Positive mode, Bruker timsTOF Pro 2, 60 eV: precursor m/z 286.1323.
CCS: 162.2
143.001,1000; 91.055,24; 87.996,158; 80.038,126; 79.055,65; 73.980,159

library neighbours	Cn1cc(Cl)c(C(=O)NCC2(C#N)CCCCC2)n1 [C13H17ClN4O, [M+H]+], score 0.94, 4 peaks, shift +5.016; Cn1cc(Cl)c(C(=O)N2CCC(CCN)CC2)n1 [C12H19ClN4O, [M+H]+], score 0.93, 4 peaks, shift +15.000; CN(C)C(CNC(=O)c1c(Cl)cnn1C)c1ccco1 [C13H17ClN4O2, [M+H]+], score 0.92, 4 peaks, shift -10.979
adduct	[M+H]+
formula	C13H20ClN3O2
fragments	143.001 C5H4ClN2O+; 80.038 C4H4N2+; 79.055 C6H7+
rdbe	5
smiles	Cn1ncc(Cl)c1C(=O)NCC1CCOC(C)(C)C1
